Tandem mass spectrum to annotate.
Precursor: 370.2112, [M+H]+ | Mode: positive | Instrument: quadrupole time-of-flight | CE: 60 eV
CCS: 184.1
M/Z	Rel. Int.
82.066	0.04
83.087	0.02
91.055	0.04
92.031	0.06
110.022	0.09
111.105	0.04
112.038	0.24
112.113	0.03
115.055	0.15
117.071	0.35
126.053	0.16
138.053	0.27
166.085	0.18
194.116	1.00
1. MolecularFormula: C19H26F3N3O
2. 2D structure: c12ccccc1CC(NC(=O)NCCC1CCN(CC(F)(F)F)CC1)C2
